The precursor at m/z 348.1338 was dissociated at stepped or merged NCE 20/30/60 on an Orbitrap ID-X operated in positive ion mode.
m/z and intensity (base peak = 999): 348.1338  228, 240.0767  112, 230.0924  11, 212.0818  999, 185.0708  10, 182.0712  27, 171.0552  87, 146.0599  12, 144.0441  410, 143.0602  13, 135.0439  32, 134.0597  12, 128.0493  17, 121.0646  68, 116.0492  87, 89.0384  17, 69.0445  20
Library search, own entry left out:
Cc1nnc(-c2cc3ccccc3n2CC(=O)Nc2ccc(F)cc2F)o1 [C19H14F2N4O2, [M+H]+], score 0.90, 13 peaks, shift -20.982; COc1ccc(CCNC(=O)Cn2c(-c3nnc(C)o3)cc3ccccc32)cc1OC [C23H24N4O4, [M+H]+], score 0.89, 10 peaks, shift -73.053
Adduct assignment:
[M+H]+
Formula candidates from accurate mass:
C11H27FN3O2PS2 (-0.3 ppm), C20H17N3O3 (-1.3 ppm), C14H18N7O2P (+1.6 ppm); 40 CHNOPSFCl formulas within 5 ppm
Provide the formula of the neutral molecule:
C20H17N3O3
Which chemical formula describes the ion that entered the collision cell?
C20H18N3O3+
What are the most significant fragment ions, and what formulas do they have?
240.0767 C13H10N3O2+, 212.0818 C12H10N3O+, 135.0439 C8H7O2+, 121.0646 C8H9O+, 116.0492 C8H6N+
Which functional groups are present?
ketone, methoxy, benzene ring, indole
Resolved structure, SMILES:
COc1ccc(C(=O)Cn2c(-c3nnc(C)o3)cc3ccccc32)cc1
